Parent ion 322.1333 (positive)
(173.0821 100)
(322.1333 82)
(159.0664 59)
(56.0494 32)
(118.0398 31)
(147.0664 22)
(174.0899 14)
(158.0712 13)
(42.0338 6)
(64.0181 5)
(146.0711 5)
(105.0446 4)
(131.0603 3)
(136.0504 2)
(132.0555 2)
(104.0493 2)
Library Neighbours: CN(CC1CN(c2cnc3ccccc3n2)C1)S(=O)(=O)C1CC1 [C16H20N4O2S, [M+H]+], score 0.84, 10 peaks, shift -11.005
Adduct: [M+H]+
Neutral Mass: 321.1259
Formula: C14H19N5O2S
Groups: sulfonamide, pyrimidine
Smiles: CN(CC1CN(c2ncnc3[nH]ccc23)C1)S(=O)(=O)C1CC1
Instrument: Orbitrap ID-X, MSn scans merged into one pseudo-MS2
Collision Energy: stepped or merged NCE 20/40/45/60
